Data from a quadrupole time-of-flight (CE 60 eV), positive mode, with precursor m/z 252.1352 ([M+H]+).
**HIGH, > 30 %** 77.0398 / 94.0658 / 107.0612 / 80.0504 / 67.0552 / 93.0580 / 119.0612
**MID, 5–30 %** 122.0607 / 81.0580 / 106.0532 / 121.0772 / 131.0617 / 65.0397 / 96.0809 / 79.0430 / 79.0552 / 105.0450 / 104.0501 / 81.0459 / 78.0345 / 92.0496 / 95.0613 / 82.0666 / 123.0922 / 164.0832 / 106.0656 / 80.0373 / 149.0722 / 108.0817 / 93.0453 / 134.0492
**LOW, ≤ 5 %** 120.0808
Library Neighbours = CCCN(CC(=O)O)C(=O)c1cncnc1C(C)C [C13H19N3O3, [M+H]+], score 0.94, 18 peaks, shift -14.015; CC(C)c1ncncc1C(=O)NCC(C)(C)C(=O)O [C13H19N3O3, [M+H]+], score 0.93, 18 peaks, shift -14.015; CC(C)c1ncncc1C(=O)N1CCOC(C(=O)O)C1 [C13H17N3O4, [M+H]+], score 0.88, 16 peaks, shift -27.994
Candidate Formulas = C9H18FN3O4 (-0.8 ppm), C11H22ClNO3 (-3.6 ppm), C12H17N3O3 (+3.7 ppm), C10H14FN7 (-6.2 ppm), C12H17F4N (-7.1 ppm); 9 CHNOPSFCl formulas within 10 ppm
Formula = C12H17N3O3
Smiles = N(C)(C(=O)c1cncnc1C(C)C)C(C)C(=O)O
